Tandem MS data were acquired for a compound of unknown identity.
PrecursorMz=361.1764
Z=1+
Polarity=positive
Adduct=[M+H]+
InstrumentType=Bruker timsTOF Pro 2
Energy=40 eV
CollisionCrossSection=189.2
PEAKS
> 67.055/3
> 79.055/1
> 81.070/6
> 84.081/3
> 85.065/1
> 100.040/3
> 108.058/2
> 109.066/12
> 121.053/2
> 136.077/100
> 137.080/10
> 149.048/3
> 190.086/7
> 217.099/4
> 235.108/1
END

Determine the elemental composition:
C19H24N2O5
Which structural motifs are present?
carboxylic acid, amide, lactam, methoxy, benzene ring
What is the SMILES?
COc1ccc(N2CC(C(=O)NC3(CC(=O)O)CCCC3)CC2=O)cc1
